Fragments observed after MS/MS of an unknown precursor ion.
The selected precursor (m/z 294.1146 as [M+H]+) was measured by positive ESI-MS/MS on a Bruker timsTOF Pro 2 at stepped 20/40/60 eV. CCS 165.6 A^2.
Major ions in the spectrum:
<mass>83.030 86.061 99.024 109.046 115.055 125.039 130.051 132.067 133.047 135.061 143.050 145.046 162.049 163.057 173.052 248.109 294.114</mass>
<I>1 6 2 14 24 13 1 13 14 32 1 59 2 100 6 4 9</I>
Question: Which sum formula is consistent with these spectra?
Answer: C15H16FNO4
Question: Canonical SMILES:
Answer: O=C(O)C1CN(C(=O)C2CC2c2ccc(F)cc2)CCO1
Question: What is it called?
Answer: 4-[2-(4-fluorophenyl)cyclopropanecarbonyl]morpholine-2-carboxylic acid
